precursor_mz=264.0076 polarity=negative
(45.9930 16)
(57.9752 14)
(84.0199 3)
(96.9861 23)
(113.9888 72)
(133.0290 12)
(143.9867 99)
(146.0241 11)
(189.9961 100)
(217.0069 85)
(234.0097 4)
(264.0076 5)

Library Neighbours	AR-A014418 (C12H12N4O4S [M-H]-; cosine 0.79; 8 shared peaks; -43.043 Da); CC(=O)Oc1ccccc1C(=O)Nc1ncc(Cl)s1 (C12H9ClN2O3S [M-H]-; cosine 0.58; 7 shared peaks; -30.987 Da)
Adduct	[M-H]-
Formula	C10H7N3O4S
Fragments	217.0069 C10H5N2O2S-, 143.9867 C3H2N3O2S-, 113.9888 C3H2N2OS-
Class	Benzoic acids and derivatives
Name	Tizoxanide
Smiles	n1cc([N+](=O)[O-])sc1NC(=O)c1ccccc1O
Instrument	Orbitrap ID-X
Collision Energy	NCE 30%
